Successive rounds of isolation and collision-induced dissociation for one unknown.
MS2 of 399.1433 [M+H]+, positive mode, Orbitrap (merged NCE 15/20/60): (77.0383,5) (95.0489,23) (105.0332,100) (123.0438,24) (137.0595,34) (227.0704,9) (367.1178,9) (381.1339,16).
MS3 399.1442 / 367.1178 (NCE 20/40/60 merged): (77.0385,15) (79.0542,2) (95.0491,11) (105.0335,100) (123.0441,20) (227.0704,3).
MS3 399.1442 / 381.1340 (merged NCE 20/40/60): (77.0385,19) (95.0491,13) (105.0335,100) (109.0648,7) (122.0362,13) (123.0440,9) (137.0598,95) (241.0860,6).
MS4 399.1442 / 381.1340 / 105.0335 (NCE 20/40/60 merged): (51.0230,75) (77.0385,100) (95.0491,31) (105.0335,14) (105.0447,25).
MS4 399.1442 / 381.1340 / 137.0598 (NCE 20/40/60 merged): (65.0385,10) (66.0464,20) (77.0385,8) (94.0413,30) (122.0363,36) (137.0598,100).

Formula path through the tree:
C22H23O7+, minus CH4O gives C21H19O6+
C22H23O7+, minus H2O gives C22H21O6+, minus C15H16O5 gives C7H5O+
C22H23O7+, minus H2O gives C22H21O6+, minus C14H12O4 gives C8H9O2+
FORMULA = C22H22O7
CLASS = Benzene and substituted derivatives / Benzoic acids and derivatives
SMILES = COC1C=C(COC(=O)c2ccccc2)C(O)C(OC(=O)c2ccccc2)C1O
